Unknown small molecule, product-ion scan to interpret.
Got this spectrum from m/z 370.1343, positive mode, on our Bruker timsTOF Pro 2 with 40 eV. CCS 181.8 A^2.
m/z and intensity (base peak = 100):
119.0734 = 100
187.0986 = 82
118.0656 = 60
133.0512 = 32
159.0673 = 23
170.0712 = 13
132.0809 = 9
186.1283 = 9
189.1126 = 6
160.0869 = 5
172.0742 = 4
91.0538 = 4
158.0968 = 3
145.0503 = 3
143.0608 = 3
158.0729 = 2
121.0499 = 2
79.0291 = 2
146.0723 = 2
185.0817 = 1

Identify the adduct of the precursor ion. [M+H]+. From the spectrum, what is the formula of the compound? C18H19N5O2S. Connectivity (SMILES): N#Cc1nccnc1N1CCCC(S(=O)(=O)N2CCc3ccccc32)C1. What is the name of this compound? 3-[3-(2,3-dihydro-1H-indole-1-sulfonyl)piperidin-1-yl]pyrazine-2-carbonitrile.
